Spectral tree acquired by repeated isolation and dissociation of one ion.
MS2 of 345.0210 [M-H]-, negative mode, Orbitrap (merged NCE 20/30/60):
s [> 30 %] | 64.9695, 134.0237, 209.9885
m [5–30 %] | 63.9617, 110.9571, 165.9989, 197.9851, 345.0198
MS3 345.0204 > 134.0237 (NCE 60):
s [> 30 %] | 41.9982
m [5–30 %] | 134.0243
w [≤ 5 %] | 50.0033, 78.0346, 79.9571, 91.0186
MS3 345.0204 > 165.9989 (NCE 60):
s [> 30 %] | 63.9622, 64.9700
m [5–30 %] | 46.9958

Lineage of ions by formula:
C12H13N2O6S2- -(C5H9NO4S2)-> C7H4NO2-
C12H13N2O6S2- -(C8H5NO4)-> C4H8NO2S2-
Formula: C12H14N2O6S2
Smiles: CSCCC(NS(=O)(=O)c1ccc2[nH]c(=O)oc2c1)C(=O)O
